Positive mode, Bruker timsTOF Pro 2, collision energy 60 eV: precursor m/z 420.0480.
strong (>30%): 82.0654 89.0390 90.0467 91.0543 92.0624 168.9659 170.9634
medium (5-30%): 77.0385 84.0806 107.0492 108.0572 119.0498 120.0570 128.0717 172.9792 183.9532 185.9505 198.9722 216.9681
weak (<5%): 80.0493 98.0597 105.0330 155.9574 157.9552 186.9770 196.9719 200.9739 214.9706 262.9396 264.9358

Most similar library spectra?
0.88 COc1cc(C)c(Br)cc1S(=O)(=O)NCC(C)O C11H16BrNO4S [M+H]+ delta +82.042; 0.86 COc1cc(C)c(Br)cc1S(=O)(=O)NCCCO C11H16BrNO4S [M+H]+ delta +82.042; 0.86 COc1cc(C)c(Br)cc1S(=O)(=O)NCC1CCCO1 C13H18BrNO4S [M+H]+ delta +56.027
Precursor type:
[M+H]+
Identify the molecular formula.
C16H22BrNO5S
Anything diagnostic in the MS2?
84.0806 = tetrahydropyridinium (piperidine type), 77.0385 = phenyl
From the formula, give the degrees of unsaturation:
6
Top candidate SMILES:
CCOC(=O)C1CCN(S(=O)(=O)c2cc(Br)c(C)cc2OC)CC1
Which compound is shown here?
ethyl 1-(5-bromo-2-methoxy-4-methylbenzenesulfonyl)piperidine-4-carboxylate
